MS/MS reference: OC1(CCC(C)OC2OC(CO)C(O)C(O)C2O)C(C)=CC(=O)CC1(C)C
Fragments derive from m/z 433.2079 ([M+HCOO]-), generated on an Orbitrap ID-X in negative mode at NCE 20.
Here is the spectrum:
44.9980:14 59.0137:5 71.0137:5 89.0243:14 101.0243:6 113.0243:4 119.0349:7 143.0349:3 161.0455:6 179.0558:12 225.1489:6 387.2003:100
